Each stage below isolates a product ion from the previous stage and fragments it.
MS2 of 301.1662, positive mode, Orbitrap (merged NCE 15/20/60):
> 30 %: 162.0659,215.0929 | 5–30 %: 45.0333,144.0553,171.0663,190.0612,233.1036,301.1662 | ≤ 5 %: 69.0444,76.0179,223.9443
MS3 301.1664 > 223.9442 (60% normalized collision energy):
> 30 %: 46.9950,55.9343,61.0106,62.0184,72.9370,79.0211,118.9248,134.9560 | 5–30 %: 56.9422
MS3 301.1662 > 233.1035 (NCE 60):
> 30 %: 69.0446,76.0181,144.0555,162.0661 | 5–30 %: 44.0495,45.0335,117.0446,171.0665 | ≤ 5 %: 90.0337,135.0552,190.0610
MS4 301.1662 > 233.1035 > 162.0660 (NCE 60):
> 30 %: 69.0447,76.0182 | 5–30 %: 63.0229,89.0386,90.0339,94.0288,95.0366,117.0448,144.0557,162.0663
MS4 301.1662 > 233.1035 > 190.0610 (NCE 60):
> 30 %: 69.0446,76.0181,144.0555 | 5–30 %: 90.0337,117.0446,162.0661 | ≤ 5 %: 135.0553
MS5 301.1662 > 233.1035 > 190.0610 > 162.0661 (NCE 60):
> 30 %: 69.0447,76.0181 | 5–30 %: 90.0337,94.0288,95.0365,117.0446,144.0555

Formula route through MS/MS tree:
C16H21N4O2+ -(C5H8)-> C11H13N4O2+ -(C2H5N)-> C9H8N3O2+ -(CO)-> C8H8N3O+
- What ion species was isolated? [M+H]+
- Determine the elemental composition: C16H20N4O2
- Molecular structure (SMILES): CCC1(C)COCCN1C(=O)c1cc(-n2cccn2)ccn1
